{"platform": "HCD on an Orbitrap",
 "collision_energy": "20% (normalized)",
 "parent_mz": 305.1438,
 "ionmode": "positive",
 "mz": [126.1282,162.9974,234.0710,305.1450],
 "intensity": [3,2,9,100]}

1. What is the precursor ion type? [M+H]+
2. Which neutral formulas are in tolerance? C9H19F3N4O4 (+2.2 ppm), C15H20N4OS (+2.4 ppm), C14H22ClFN2O2 (+3.7 ppm); 15 CHNOPSFCl formulas within 5 ppm
3. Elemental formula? C15H20N4OS
4. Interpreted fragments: 234.0710 C11H12N3OS+, 126.1282 C8H16N+
5. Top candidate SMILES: O=C(NCCCCN1CCCC1)c1ccc2nsnc2c1
